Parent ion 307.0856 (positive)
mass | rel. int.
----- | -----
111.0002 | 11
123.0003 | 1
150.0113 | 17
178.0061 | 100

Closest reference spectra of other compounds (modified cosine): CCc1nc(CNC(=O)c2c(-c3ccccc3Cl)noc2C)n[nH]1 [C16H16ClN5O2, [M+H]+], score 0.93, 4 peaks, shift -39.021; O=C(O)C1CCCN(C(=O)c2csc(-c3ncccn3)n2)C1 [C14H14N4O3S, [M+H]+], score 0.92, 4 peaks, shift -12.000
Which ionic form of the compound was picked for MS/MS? [M+H]+
Calculate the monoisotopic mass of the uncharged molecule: 306.0771
Formulas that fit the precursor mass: C16H10F4N2 (+1.0 ppm), C15H15ClN2O3 (+3.9 ppm), C9H16F2O9 (+6.8 ppm), C11H13F3N4OS (+6.9 ppm), C8H12ClFN8O2 (+9.0 ppm); 66 CHNOPSFCl formulas within 10 ppm
What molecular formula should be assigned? C15H15ClN2O3
Peak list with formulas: 178.0061 C9H5ClNO+, 150.0113 C8H5ClN+, 111.0002 C6H4Cl+
Give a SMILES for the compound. CC1(O)CN(C(=O)c2c(-c3cccc(Cl)c3)noc2C)C1
MS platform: Bruker timsTOF Pro 2
Energy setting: 40 eV
Collision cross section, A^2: 167.9
